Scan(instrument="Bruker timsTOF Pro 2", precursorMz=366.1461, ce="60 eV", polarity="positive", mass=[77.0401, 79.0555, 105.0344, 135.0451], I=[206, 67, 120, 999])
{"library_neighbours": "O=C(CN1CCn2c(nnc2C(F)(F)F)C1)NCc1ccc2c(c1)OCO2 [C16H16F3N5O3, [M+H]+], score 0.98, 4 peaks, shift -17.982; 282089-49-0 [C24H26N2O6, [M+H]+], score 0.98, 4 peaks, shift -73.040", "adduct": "[M+H]+", "candidate_formulas": "C20H25ClFNS (+2.2 ppm), C20H19N3O4 (+3.5 ppm), C11H25ClFN3O7 (+6.3 ppm), C16H21FN5O2P (-7.8 ppm); 84 CHNOPSFCl formulas within 10 ppm", "formula": "C20H19N3O4", "fragments": "135.0451 C8H7O2+, 105.0344 C7H5O+, 77.0401 C6H5+", "smiles": "CCOc1ccccc1-n1ccnc(NCc2ccc3c(c2)OCO3)c1=O"}
